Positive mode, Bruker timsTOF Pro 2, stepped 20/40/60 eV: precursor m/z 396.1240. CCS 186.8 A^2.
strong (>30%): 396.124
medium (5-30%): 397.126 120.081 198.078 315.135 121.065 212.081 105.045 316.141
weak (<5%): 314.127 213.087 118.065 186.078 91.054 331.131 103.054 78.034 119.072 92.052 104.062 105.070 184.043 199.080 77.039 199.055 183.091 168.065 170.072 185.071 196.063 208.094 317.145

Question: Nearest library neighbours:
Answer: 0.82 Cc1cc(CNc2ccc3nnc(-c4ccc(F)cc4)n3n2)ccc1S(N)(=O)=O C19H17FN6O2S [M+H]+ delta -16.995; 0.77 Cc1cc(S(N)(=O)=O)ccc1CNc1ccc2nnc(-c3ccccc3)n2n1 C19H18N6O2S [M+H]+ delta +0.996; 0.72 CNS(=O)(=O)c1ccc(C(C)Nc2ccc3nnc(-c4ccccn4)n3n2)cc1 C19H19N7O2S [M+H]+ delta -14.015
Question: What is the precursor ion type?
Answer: [M+H]+
Question: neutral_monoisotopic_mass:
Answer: 395.1164
Question: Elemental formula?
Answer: C18H17N7O2S
Question: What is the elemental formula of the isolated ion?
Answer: C18H18N7O2S+
Question: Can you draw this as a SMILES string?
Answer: N(Cc1ccc(S(N)(=O)=O)c(C)c1)c1ccc2nnc(-c3ccccn3)n2n1
Question: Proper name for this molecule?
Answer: 2-methyl-4-({[3-(pyridin-2-yl)-[1,2,4]triazolo[4,3-b]pyridazin-6-yl]amino}methyl)benzene-1-sulfonamide
